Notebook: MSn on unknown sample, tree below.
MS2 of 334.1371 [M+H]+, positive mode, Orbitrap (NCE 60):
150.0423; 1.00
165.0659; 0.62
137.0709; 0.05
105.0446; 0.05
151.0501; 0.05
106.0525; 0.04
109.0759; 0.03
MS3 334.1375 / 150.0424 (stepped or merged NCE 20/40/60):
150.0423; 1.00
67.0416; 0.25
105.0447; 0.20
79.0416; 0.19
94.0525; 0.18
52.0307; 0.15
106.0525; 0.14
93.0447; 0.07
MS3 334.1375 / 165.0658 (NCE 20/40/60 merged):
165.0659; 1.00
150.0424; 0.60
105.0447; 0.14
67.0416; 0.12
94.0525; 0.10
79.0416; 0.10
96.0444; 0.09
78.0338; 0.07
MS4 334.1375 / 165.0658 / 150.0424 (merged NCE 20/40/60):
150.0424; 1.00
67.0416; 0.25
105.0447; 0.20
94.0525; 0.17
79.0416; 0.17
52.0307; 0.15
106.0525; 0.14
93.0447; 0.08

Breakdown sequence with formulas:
C14H19F3N3O3+, minus C7H13F3NO gives C7H6N2O2+
C14H19F3N3O3+, minus C6H10F3NO gives C8H9N2O2+, minus CH3 gives C7H6N2O2+
1. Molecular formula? C14H18F3N3O3
2. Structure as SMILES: COc1ncc(C)cc1NC(=O)N1CCC(O)(C(F)(F)F)CC1
